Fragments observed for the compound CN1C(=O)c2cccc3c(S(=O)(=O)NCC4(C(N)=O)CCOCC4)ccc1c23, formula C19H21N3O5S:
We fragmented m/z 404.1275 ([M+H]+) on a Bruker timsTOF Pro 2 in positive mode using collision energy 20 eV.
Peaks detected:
mz,intensity,formula
141.1026,29,C7H13N2O+
182.0607,97,C12H8NO+
184.0765,40,C12H10NO+
198.0554,65,
221.0588,26,C7H13N2O4S+
246.0223,999,C12H8NO3S+
387.1016,182,C19H19N2O5S+
CCS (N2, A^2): 196.5
